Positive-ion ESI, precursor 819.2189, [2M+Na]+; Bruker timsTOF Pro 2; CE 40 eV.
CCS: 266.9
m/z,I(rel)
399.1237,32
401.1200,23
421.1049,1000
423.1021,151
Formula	C20H19ClN4O3
